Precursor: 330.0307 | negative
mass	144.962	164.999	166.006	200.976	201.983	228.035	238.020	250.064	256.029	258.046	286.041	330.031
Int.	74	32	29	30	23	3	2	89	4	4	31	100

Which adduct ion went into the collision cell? [M-H]-. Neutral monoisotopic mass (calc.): 331.0378. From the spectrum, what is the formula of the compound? C14H15Cl2NO4. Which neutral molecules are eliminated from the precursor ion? CO2 (carbon dioxide) to 286.041. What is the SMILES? C(C(=O)O)N(C(=O)c1cc(Cl)cc(Cl)c1)C1CCOCC1. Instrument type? Bruker timsTOF Pro 2. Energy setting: 20/40/60 eV combined. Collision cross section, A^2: 176.3.
